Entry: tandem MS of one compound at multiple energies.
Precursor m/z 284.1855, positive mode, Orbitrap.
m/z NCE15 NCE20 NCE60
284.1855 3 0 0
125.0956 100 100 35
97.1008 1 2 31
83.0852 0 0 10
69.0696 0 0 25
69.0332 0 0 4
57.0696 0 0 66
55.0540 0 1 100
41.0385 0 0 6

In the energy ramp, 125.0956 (C8H13O+) starts as the base peak and 55.0540 (C4H7+) ends as it.
1. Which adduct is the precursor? [M+H]+
2. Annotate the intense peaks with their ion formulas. 125.0956 C8H13O+, 97.1008 C7H13+, 69.0696 C5H9+, 57.0696 C4H9+, 55.0540 C4H7+
3. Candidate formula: C15H25NO4
4. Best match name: methyl 4-(2,2,3,3-tetramethylcyclopropaneamido)oxane-4-carboxylate
5. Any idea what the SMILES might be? COC(=O)C1(NC(=O)C2C(C)(C)C2(C)C)CCOCC1
